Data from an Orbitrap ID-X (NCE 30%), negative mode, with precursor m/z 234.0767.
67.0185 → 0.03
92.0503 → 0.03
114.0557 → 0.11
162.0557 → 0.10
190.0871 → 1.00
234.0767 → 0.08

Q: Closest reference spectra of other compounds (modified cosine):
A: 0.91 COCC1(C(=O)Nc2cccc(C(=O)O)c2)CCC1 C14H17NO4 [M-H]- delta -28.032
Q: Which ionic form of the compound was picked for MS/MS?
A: [M-H]-
Q: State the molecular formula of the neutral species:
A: C12H13NO4
Q: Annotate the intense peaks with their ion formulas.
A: 190.0871 C11H12NO2-; 162.0557 C9H8NO2-; 114.0557 C5H8NO2-
Q: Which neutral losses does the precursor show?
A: CO2 (carbon dioxide) to 190.0871
Q: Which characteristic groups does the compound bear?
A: carboxylic acid; amide; benzene ring
Q: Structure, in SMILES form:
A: O=C(O)c1cccc(NC(=O)C2CCCO2)c1
